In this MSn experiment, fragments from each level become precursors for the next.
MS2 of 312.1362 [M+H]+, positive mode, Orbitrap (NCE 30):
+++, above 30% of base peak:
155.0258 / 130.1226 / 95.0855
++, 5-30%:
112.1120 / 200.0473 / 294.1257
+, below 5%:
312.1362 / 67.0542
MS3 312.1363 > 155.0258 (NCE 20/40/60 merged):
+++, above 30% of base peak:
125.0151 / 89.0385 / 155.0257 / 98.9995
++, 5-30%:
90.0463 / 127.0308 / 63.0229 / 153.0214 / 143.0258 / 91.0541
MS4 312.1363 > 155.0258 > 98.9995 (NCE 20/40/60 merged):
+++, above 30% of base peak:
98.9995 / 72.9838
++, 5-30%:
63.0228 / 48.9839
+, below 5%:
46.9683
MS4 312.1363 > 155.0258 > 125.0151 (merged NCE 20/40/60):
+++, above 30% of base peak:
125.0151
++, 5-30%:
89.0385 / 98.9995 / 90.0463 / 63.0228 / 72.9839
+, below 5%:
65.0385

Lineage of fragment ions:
C16H23ClNO3+ -(C8H15NO2)-> C8H8ClO+ -(C3H4O)-> C5H4Cl+
C16H23ClNO3+ -(C8H15NO2)-> C8H8ClO+ -(CH2O)-> C7H6Cl+
Formula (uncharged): C16H22ClNO3
SMILES: COc1ccc(Cl)cc1CC(=O)NC1CCCCC1CO
